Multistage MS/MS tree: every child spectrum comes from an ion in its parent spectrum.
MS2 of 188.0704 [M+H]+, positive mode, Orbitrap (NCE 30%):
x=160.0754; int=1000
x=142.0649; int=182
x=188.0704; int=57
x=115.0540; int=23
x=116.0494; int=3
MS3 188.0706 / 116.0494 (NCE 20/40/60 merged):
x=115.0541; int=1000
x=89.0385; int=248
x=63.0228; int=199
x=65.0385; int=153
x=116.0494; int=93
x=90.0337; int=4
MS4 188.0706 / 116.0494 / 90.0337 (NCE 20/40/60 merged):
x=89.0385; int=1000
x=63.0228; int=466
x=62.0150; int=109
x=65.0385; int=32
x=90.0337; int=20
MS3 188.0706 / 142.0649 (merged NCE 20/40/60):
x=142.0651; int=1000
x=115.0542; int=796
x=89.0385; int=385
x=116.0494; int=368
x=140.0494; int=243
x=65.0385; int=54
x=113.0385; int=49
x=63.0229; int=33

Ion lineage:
C11H10NO2+, minus CH2O2 gives C10H8N+
Formula: C11H9NO2
Class: Organoheterocyclic compounds / Quinolines and derivatives
Smiles: Cc1cc(C(=O)O)nc2ccccc12
